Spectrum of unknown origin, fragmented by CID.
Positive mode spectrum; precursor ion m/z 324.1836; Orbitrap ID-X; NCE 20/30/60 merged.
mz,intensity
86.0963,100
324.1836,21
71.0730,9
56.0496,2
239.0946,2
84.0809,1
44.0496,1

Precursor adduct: [M+H]+
Q: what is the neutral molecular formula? C17H26ClN3O
Which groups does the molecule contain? amide, tertiary amine, benzene ring, pyrrolidine, aryl chloride
Identify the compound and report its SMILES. CCC(C(=O)NC1CCN(C)C1c1ccc(Cl)cc1)N(C)C
